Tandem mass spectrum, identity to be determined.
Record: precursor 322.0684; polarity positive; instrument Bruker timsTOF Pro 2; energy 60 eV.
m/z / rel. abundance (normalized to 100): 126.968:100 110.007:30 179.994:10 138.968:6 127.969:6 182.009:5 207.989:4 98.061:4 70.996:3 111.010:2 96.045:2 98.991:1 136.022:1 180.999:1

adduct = [M+H]+
formula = C14H15N3O2S2
smiles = Cc1nc(-c2cccs2)sc1C(=O)N1CCC(C(N)=O)C1
